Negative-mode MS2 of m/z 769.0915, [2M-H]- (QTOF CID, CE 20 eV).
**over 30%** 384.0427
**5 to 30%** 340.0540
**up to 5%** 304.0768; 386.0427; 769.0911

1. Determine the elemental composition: C15H16ClN3O5S
2. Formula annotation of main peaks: 384.0427 C15H15ClN3O5S-
